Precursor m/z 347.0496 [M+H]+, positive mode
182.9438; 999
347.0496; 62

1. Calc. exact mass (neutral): 346.0429
2. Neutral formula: C15H15BrN4O
3. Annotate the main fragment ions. 182.9438 C7H4BrO+
4. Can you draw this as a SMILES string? O=C(c1ccccc1Br)N1CCN(c2ncccn2)CC1
5. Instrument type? Orbitrap ID-X
6. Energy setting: NCE 30%
